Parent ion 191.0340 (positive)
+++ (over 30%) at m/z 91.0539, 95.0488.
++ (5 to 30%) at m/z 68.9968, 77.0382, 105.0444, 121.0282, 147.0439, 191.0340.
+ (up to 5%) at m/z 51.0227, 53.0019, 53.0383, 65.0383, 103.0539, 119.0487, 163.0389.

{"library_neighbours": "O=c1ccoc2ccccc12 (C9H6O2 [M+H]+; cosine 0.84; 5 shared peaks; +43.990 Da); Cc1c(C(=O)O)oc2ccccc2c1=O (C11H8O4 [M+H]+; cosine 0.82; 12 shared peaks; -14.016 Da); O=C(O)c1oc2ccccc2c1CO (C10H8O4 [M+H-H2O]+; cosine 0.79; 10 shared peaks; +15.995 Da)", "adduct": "[M+H]+", "candidate_formulas": "C10H6O4 (+0.6 ppm), C8H8F2OS (+1.7 ppm), C5H9F3O2S (-4.3 ppm)", "formula": "C10H6O4", "precursor_ion": "C10H7O4+", "name": "chromocarb", "smiles": "O=C(O)c1cc(=O)c2ccccc2o1", "instrument": "Orbitrap ID-X", "collision_energy": "NCE 45%"}
